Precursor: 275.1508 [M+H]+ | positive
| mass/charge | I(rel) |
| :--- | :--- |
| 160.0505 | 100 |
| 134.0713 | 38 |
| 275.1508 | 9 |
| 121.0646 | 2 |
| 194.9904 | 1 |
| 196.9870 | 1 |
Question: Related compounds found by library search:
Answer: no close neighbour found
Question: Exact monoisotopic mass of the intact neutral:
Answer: 274.1430
Question: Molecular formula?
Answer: C14H18N4O2
Question: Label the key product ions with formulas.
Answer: 160.0505 C8H6N3O+; 134.0713 C7H8N3+
Question: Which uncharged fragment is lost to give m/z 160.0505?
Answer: C6H13NO
Question: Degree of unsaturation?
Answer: 8
Question: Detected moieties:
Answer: urea, pyridine, imidazole
Question: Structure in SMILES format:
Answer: c12cc(NC(=O)NC3(C)CCCOC3)ccn1ccn2
Question: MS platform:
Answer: Orbitrap ID-X
Question: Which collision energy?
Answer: NCE 30
